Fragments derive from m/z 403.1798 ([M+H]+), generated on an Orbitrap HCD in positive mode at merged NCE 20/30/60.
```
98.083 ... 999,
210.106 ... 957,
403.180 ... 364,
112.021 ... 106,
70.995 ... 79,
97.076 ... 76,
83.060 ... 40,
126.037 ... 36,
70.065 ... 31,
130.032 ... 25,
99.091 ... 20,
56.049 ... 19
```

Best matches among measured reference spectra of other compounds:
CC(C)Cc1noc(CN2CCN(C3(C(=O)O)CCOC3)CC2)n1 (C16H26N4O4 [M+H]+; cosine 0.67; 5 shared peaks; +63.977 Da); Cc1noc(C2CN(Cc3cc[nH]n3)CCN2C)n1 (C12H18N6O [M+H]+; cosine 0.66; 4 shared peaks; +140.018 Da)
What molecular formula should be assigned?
C20H26N4O3S
Which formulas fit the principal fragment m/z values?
210.106 C10H16N3S+, 126.037 C6H8NS+, 112.021 C5H6NS+, 98.083 C5H10N2+, 97.076 C5H9N2+, 83.060 C4H7N2+, 70.065 C4H8N+
What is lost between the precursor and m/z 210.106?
C10H11NO3
Hydrogen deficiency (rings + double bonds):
10
Putative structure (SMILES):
CCOC(=O)c1ccccc1NC(=O)CN1CCN(Cc2csc(C)n2)CC1
